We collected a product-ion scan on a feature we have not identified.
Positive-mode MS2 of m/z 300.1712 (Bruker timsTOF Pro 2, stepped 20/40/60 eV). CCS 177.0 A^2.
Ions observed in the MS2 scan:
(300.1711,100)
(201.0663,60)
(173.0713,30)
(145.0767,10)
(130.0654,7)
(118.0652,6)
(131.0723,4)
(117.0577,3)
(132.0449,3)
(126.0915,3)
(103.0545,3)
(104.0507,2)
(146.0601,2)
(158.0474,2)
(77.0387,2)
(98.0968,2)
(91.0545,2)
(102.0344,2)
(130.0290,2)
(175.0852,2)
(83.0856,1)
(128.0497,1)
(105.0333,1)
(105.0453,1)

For [M+H]+ the neutral molecule weighs 300.1712 - 1.0073 = 299.1639.
Neutral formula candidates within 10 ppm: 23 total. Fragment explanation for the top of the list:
C10H21N9S -0.5 ppm, 69%
C8H23FN7O2P +1.5 ppm, 84%
C17H21N3O2 +1.8 ppm, 97%
C9H25N5O4S +4.0 ppm, 63%
C12H22ClN7 +4.7 ppm, 81%
C17H21N3O2 (+1.8 ppm, RDBE 9) gives the best fit to the product ions.
Sub-formulas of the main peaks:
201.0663 C11H9N2O2+, loss of C6H13N
173.0713 C10H9N2O+, loss of C7H13NO
145.0767 C9H9N2+, loss of C8H13NO2
131.0723 C9H9N+, loss of C8H13N2O2
130.0654 C9H8N+, loss of C8H14N2O2
118.0652 C8H8N+, loss of C9H14N2O2
117.0577 C8H7N+, loss of C9H15N2O2
Cleavage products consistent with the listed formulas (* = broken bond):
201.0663 *C(=O)c1ccc(-n2c(C)c[nH]c2=O)cc1
173.0713 *c1ccc(-n2c(C)c[nH]c2=O)cc1
This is 1-[4-(azepane-1-carbonyl)phenyl]-5-methyl-2,3-dihydro-1H-imidazol-2-one (C17H21N3O2): Cc1c[nH]c(=O)n1-c1ccc(C(=O)N2CCCCCC2)cc1
